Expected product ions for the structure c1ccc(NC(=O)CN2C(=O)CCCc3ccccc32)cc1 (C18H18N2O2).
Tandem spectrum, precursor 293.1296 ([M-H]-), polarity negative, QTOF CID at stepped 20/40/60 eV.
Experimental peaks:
MAJOR (above 30% of base peak) at m/z 92.0506 [C6H6N-]	160.0766 [C10H10NO-]	293.1297 [C18H17N2O2-].
MODERATE (5-30%) at m/z 116.0510 [C8H6N-]	118.0667 [C8H8N-]	130.0653 [C9H8N-]	144.0452 [C9H6NO-]	144.0820 [C10H10N-]	174.0919 [C11H12NO-]	200.0711 [C12H10NO2-]	249.1393 [C17H17N2-].
